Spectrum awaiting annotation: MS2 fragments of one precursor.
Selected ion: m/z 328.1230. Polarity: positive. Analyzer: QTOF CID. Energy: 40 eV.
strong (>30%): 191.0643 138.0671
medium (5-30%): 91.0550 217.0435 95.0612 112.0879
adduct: [M+H]+
formula: C16H17N5OS
smiles: Cc1n[nH]c(C)c1NC(=O)Nc1ncc(Cc2ccccc2)s1
